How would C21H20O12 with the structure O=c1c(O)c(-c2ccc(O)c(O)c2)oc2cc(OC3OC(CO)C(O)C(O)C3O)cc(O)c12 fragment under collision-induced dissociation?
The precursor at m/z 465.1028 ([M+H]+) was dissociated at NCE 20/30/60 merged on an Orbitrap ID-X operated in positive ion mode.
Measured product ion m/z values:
ProductMz      Intensity %    Annotation
============================================
465.103        2              C21H21O12+
303.050        100            C15H11O7+
285.039        3              C15H9O6+
257.044        5              C14H9O5+
229.049        6
165.018        4              C8H5O4+
153.018        5              C7H5O4+
137.023        3
